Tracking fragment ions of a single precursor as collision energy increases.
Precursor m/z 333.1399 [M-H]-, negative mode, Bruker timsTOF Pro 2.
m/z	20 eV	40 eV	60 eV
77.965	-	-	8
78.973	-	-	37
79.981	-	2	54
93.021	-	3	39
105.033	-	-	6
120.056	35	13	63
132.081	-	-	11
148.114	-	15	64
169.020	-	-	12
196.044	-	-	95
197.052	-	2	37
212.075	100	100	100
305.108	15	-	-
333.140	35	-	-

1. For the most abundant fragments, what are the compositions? 305.108 C14H17N4O2S-; 212.075 C10H14NO2S-; 196.044 C9H10NO2S-; 169.020 C5H5N4OS-; 120.056 C6H6N3-; 93.021 C3HN4-; 79.981 H2NO2S-; 78.973 HNO2S-
2. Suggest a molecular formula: C16H22N4O2S
3. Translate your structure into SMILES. C1CCC1(NS(=O)(=O)c1ccc(CC)c(CC)c1)c1nnc[nH]1
4. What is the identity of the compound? 3,4-diethyl-N-[1-(4H-1,2,4-triazol-3-yl)cyclobutyl]benzene-1-sulfonamide
